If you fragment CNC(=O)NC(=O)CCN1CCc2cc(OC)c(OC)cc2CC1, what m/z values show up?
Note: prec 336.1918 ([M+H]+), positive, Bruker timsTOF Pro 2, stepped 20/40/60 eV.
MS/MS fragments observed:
(336.1911, 6) (C17H26N3O4+); (305.1500, 76) (C16H21N2O4+); (279.1708, 6) (C15H23N2O3+);
(220.1335, 100) (C13H18NO2+); (208.1338, 4) (C12H18NO2+); (205.1093, 7) (C12H15NO2+);
(204.1018, 5) (C12H14NO2+); (191.1060, 10) (C12H15O2+); (190.0865, 5) (C11H12NO2+);
(189.1148, 7) (C12H15NO+); (177.0902, 10) (C11H13O2+); (176.0828, 11);
(160.0883, 14); (146.0717, 6); (145.0651, 6) (C10H9O+);
(129.0676, 5) (C5H9N2O2+)
CCS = 183.8
